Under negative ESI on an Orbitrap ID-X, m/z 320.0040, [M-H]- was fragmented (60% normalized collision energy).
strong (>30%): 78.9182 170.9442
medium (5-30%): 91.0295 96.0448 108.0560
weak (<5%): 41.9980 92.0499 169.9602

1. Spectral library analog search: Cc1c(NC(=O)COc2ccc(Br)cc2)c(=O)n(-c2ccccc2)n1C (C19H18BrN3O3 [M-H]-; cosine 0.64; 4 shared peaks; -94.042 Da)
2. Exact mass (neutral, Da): 321.0113
3. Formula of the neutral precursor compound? C13H12BrN3O2
4. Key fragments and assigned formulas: 78.9182 Br-; 41.9980 CNO-
5. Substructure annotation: amide, benzene ring, aryl bromide
6. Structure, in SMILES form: O=C(COc1ccc(Br)cc1)NN=Cc1ccc[nH]1
